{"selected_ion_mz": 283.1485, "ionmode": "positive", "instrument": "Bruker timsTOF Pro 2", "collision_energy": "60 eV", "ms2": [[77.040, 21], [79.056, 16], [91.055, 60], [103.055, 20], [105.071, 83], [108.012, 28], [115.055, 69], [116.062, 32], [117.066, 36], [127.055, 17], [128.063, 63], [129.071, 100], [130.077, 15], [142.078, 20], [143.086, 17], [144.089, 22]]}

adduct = [M+H]+
formula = C14H22N2O2S
smiles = O=S(=O)(N(C)C)N1CC(c2ccccc2C)CC1C
